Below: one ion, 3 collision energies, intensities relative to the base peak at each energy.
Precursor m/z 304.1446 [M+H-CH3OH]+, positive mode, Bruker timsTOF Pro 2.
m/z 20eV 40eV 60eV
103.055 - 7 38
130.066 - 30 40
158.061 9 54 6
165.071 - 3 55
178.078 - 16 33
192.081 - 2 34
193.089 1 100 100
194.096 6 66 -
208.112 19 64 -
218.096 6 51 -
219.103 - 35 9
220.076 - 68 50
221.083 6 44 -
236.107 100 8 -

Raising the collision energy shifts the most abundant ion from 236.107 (C16H14NO+) to 193.089 (C14H11N+).
{"formula": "C20H21N3O2", "smiles": "COC(C)(C(=O)Nc1cccc(Cn2cccn2)c1)c1ccccc1"}
